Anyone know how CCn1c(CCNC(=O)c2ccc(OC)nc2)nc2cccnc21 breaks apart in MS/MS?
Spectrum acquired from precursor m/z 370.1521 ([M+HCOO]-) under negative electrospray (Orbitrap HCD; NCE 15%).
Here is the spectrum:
strong (>30%): 44.9976 151.0504 324.1451
